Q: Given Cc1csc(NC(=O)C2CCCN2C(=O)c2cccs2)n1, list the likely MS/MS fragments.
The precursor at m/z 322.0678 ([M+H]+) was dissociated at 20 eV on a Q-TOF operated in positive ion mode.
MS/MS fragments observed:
strong (>30%): 180.0486 208.0435
medium (5-30%): 110.9903 322.0679
weak (<5%): 182.0441 210.0409
Ion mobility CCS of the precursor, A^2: 170.9
